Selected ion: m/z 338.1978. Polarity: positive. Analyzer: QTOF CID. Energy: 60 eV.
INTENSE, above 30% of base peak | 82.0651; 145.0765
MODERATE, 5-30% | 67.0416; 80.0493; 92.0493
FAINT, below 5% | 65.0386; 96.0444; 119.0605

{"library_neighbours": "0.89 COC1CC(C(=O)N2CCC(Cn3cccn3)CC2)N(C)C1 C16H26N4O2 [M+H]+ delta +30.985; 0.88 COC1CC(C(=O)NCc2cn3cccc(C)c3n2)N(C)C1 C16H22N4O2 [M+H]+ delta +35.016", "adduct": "[M+H]+", "candidate_formulas": "C19H23N5O (+0.8 ppm), C16H32FNOS2 (-1.2 ppm), C19H31NS2 (+2.2 ppm), C15H29ClFN3O2 (-8.0 ppm); 23 CHNOPSFCl formulas within 10 ppm", "formula": "C19H23N5O", "precursor_ion": "C19H24N5O+", "fragments": "145.0765 C9H9N2+; 82.0651 C5H8N+; 80.0493 C5H6N+", "smiles": "CC(NC(=O)c1cccn1C1CCNCC1)c1nc2ccccc2[nH]1", "name": "N-[(1S)-1-(1H-1,3-benzodiazol-2-yl)ethyl]-1-(piperidin-4-yl)-1H-pyrrole-2-carboxamide"}
